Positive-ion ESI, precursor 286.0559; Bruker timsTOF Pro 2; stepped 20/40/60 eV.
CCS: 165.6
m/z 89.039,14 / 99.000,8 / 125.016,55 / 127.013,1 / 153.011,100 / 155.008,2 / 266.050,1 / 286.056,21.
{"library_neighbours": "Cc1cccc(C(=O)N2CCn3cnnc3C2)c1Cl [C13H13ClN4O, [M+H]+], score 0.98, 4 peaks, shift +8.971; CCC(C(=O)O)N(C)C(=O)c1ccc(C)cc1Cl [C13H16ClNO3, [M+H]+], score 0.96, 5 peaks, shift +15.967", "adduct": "[M+H]+", "formula": "C12H10ClF2N3O", "fragments": "153.011 C8H6ClO+, 125.016 C7H6Cl+", "smiles": "c1cc(C(=O)Nc2cnn(C(F)F)c2)cc(Cl)c1C"}
